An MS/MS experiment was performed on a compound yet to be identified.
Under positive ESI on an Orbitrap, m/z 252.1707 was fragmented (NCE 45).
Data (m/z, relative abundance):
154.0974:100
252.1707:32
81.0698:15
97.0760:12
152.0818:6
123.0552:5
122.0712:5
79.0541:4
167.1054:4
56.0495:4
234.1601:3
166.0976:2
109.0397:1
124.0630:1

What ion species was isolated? [M+H]+. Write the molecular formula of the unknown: C13H21N3O2. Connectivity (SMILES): COc1nc(C)cc(N(C)CC2(O)CCCC2)n1.
